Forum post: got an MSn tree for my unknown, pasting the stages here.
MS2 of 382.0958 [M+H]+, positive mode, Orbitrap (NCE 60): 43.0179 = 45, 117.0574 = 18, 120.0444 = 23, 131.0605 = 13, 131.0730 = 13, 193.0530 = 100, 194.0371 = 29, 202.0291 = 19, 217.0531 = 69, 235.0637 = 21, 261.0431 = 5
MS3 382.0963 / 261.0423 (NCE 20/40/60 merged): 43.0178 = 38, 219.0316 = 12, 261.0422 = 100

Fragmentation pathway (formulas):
C20H17ClN3O3+, minus C7H7NO gives C13H10ClN2O2+
1. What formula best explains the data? C20H16ClN3O3
2. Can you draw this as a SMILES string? CC(=O)C1=NN(c2cccc(Cl)c2C)C2C(=O)N(c3ccccc3)C(=O)C12
3. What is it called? 3-acetyl-1-(3-chloro-2-methylphenyl)-5-phenyl-3a,6a-dihydropyrrolo[3,4-c]pyrazole-4,6(1H,5H)-dione
